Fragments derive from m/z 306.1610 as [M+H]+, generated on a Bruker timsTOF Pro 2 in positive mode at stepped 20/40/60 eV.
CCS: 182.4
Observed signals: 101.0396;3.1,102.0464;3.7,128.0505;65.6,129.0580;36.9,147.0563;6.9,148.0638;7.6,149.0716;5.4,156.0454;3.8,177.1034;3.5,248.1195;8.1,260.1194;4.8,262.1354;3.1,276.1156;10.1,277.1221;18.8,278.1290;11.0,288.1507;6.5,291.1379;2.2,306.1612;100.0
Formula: C19H19N3O
Smiles: CCN(C)c1cccc(NC(=O)c2ccc3ccccc3n2)c1
